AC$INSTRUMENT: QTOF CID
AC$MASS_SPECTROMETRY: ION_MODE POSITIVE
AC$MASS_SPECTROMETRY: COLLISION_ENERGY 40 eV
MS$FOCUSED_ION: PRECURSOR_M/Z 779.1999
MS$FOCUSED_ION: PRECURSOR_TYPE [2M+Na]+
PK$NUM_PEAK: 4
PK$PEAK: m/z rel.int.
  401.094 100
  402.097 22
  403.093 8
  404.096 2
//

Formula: C18H19FN2O4S
